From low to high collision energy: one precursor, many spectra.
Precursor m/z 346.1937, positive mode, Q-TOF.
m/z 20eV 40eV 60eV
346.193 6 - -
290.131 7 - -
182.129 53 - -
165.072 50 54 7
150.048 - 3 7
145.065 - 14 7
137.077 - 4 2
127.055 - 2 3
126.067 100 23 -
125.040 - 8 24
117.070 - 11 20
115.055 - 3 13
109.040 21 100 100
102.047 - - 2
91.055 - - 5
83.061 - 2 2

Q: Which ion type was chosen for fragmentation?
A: [M+H]+
Q: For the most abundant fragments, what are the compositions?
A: 165.072 C10H10FO+, 126.067 C5H8N3O+, 125.040 C7H6FO+, 117.070 C9H9+, 115.055 C9H7+
Q: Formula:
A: C19H24FN3O2
Q: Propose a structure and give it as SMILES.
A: Cc1cc(C(=O)NC2CCCOc3c(F)cccc32)nn1C(C)(C)C
